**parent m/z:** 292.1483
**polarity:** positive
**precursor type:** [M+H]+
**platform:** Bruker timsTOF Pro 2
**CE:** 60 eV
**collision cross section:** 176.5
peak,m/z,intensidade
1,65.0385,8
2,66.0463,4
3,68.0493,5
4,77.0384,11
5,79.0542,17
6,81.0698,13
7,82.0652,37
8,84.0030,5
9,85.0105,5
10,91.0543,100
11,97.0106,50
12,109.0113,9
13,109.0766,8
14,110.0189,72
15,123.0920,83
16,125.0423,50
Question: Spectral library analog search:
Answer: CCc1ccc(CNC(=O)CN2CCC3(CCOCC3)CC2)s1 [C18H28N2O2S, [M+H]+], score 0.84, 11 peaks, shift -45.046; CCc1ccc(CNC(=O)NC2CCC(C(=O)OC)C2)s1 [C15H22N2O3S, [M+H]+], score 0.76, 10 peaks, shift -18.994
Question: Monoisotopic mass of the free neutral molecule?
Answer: 291.1405
Question: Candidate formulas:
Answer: C15H21N3OS (+1.7 ppm), C14H23ClFNO2 (+3.1 ppm), C16H22NO2P (+7.6 ppm); 22 CHNOPSFCl formulas within 10 ppm
Question: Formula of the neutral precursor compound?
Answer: C15H21N3OS
Question: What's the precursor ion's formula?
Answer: C15H22N3OS+
Question: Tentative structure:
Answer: CCc1ccc(CNC(=O)Cc2c(C)nn(C)c2C)s1
Question: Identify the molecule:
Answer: N-[(5-ethylthiophen-2-yl)methyl]-2-(1,3,5-trimethyl-1H-pyrazol-4-yl)acetamide
